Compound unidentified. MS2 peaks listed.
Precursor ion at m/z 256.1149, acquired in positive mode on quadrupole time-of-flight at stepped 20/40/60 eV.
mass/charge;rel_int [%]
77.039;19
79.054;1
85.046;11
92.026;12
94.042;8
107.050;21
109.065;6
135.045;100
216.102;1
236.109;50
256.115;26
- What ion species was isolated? [M+H]+
- Predicted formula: C13H15F2NO2
- Groups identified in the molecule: amide, methoxy, benzene ring
- Resolved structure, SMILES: FC1(F)CC(CNC(=O)c2cccc(OC)c2)C1
